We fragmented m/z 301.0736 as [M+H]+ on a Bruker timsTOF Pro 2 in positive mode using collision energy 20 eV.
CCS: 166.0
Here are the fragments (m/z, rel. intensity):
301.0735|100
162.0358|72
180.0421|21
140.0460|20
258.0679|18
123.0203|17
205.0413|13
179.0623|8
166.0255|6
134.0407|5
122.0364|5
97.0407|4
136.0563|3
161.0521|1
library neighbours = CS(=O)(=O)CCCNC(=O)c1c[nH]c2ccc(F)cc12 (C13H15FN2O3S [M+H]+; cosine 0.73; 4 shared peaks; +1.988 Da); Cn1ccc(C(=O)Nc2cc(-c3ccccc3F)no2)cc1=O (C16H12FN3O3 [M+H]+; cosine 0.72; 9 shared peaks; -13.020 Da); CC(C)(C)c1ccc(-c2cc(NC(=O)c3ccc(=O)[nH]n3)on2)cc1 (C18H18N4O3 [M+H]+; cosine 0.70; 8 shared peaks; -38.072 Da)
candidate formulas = C14H9FN4O3 (+1.5 ppm), C8H15Cl2FN6O (-1.7 ppm), C9H10ClFN8O (+4.4 ppm), C12H9ClN8 (+8.2 ppm); 54 CHNOPSFCl formulas within 10 ppm
formula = C14H9FN4O3
smiles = c1cccc(F)c1-c1cc(NC(=O)c2ccc(=O)[nH]n2)on1
